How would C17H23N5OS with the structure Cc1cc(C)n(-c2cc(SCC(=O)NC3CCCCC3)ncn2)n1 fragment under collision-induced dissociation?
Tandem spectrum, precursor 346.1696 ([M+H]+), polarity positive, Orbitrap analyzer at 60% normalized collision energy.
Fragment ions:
55.0542 5
83.0854 2
95.9901 11
109.0758 100
136.0868 18
139.0322 6
166.0432 9
178.0432 4
192.0587 35
219.0697 72
247.0644 19
